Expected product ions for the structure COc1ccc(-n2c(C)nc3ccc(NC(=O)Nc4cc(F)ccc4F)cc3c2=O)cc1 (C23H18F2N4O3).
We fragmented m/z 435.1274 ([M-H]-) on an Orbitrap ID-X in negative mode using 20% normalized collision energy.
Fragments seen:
strong (>30%): 128.0307 280.1076
medium (5-30%): 306.0868
